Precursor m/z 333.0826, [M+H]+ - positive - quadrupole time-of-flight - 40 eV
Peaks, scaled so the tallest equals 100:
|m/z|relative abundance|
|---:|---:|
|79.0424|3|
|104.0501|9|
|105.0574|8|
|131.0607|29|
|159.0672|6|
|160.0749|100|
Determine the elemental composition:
C15H13FN4O2S
Propose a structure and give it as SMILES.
Cc1ccc(F)cc1S(=O)(=O)Nc1cc(-c2cccnc2)n[nH]1
